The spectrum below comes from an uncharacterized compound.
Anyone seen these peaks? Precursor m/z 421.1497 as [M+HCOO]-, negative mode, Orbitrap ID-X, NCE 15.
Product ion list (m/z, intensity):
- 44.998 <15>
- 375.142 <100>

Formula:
C20H24O7
What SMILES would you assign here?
C(O)C1(O)Cc2cc(OC)c(O)cc2C(c2ccc(O)c(OC)c2)C1CO
So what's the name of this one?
Cycloolivil
